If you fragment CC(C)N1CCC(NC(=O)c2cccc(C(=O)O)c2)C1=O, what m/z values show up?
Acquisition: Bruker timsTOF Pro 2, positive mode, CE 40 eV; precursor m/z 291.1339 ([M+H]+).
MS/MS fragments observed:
{{149.0236, 100} (C8H5O3+);{148.0400, 8} (C8H6NO2+);{126.0915, 6} (C7H12NO+);{121.0287, 51} (C7H5O2+);{93.0336, 3} (C6H5O+);{84.0450, 24} (C4H6NO+)}
